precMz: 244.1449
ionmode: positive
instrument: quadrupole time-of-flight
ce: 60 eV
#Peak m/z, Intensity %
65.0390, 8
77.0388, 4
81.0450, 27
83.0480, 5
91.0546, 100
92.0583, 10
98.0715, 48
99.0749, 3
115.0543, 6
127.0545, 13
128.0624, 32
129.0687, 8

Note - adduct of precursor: [M+H]+. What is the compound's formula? C14H17N3O. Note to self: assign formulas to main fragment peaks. 128.0624 C10H8+, 127.0545 C10H7+, 98.0715 C4H8N3+, 91.0546 C7H7+, 81.0450 C4H5N2+. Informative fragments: 91.0546 = benzyl/tropylium, 77.0388 = phenyl. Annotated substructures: amide; benzene ring; pyrazole. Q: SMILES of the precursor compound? Cc1cc(NC(=O)CCCc2ccccc2)[nH]n1. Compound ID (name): N-(3-methyl-1H-pyrazol-5-yl)-4-phenylbutanamide.
